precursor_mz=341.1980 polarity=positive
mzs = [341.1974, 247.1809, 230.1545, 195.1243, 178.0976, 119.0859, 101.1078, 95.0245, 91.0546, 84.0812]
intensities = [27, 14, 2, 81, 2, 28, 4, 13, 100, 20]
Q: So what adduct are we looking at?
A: [M+H]+
Q: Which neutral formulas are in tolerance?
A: C13H30Cl2N6 (-0.5 ppm), C19H24N4O2 (+2.3 ppm), C18H29ClN2O2 (-3.0 ppm); 37 CHNOPSFCl formulas within 10 ppm
Q: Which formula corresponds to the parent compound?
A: C19H24N4O2
Q: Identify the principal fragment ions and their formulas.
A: 195.1243 C9H15N4O+, 119.0859 C9H11+, 91.0546 C7H7+
Q: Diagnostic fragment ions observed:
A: 91.0546 = benzyl/tropylium; 84.0812 = tetrahydropyridinium (piperidine type)
Q: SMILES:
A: CCC(C(=O)N1CCC(NC(=O)c2cn[nH]c2)CC1)c1ccccc1
Q: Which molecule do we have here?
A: N-[1-(2-phenylbutanoyl)piperidin-4-yl]-1H-pyrazole-4-carboxamide
Q: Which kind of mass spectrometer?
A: Bruker timsTOF Pro 2
Q: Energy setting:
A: 20/40/60 eV combined
Q: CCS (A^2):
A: 187.3
